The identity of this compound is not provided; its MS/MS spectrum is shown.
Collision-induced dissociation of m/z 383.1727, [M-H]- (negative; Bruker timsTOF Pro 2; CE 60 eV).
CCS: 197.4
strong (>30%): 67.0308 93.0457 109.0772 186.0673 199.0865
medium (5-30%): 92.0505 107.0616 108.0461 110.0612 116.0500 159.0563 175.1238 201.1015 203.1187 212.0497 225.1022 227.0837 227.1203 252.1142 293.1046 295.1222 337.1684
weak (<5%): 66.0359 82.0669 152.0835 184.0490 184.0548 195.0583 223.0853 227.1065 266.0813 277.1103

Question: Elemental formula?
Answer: C20H24N4O4
Question: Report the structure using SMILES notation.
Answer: CC(C)n1ccc(C(=O)Nc2cccc(C(=O)N3CCCCC3C(=O)O)c2)n1
